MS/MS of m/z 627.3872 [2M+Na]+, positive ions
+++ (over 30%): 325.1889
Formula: C18H26N2O2
Precursor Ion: C36H52N4NaO4+
Fragments: 325.1889 C18H26N2NaO2+
Instrument: Bruker timsTOF Pro 2
Collision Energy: stepped 20/40/60 eV
Ccs: 252.3
